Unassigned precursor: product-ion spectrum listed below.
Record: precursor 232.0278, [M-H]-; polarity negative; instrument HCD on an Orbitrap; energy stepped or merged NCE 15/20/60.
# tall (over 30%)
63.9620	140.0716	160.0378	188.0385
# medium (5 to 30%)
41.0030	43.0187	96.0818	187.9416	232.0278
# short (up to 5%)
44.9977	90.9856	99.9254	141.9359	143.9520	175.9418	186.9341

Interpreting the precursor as [M-H]- gives M = 232.0278 + 1.0073, i.e. 233.0351 Da.
Only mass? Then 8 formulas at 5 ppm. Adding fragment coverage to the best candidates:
C10H8N3O2P -1.4 ppm, 36%
C6H13F2NO2S2 -2.1 ppm, 72%
C8H11NO5S -3.1 ppm, 95%
The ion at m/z 140.0716 discriminates the candidates: C8H11NO5S gives C7H10NO2-, while C6H13F2NO2S2 offers no subformula.
The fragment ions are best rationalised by C8H11NO5S (delta -3.1 ppm, RDBE 4).
The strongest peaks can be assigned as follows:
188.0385 C7H10NO3S-, loss of carbon dioxide (CO2)
143.9520 C4O4S-, loss of C4H10NO
140.0716 C7H10NO2-, loss of CO3S
96.0818 C6H10N-, loss of C2O5S
90.9856 C2H3O2S-, loss of C6H7NO3
63.9620 O2S-, loss of C8H10NO3
43.0187 C2H3O-, loss of C6H7NO4S
41.0030 C2HO-, loss of C6H9NO4S
Pieces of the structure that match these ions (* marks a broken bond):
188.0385 *C1N2C(=O)CC2S(=O)(=O)C1(C)C
Identify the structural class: Carboxylic acids and derivatives / Amino acids, peptides, and analogues
It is Sulbactam, C8H11NO5S; SMILES string C1C(=O)N2C(C(=O)O)C(C)(C)S(=O)(=O)C12.
